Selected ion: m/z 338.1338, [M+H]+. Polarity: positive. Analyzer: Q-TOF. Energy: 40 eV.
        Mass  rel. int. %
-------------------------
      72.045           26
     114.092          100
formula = C16H20FN3O2S
fragments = 114.092 C6H12NO+; 72.045 C3H6NO+
groups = amide; thioether; benzene ring; pyrimidine; aryl fluoride
smiles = C(CCSc1nc2ccc(F)cc2c(=O)n1CC)C(=O)N(C)C
name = 4-[(3-ethyl-6-fluoro-4-oxo-3,4-dihydroquinazolin-2-yl)sulfanyl]-N,N-dimethylbutanamide
